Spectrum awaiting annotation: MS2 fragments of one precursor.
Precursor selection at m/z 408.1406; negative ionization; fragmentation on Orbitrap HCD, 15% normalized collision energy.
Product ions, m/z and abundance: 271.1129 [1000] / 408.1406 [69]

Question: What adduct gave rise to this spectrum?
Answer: [M-H]-
Question: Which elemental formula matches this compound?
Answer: C24H21F2NO3
Question: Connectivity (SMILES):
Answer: O=C1C(CCC(O)c2ccc(F)cc2)C(c2ccc(O)cc2)N1c1ccc(F)cc1
Question: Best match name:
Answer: Ezetimibe
